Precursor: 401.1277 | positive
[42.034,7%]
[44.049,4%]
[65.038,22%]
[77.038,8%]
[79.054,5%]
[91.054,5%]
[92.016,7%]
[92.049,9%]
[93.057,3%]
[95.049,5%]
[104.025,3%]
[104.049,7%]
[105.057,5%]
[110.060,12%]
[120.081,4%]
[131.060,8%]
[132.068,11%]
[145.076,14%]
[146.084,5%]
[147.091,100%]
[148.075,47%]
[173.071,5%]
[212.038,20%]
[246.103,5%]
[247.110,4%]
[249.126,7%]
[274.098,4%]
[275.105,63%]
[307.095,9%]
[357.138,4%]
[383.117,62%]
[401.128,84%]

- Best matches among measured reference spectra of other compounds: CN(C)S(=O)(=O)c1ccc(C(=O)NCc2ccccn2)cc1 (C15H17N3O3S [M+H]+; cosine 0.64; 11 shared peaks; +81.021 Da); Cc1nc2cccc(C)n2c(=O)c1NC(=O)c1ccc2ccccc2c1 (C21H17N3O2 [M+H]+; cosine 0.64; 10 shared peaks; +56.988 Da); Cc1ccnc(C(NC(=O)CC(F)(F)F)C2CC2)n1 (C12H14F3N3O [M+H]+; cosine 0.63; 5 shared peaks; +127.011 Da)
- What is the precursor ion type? [M+H]+
- Exact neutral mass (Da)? 400.1205
- Candidate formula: C19H20N4O4S
- Which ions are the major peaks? 383.117 C19H19N4O3S+; 212.038 C9H10NO3S+; 147.091 C9H11N2+; 145.076 C9H9N2+; 132.068 C8H8N2+; 131.060 C8H7N2+; 92.049 C6H6N+; 77.038 C6H5+
- Structure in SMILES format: c1cc(S(=O)(=O)N(C)C)ccc1C(=O)Nc1c(C)nc2ccc(C)cn2c1=O
- Instrument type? Orbitrap ID-X, MSn scans merged into one pseudo-MS2
- Which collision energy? NCE 20/40/45/60 merged
